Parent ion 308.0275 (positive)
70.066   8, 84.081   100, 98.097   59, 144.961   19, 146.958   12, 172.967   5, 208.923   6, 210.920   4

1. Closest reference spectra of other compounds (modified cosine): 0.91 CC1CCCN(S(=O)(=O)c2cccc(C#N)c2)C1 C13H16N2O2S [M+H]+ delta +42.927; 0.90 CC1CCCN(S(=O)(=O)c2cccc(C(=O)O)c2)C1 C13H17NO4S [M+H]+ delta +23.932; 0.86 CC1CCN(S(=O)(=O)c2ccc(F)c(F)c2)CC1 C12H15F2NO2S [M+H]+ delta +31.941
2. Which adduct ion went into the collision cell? [M+H]+
3. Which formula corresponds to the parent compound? C12H15Cl2NO2S
4. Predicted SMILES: CC1CCCN(S(=O)(=O)c2ccc(Cl)c(Cl)c2)C1
5. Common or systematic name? 1-(3,4-dichlorobenzenesulfonyl)-3-methylpiperidine
6. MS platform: Bruker timsTOF Pro 2
7. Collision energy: 40 eV
8. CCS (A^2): 163.3
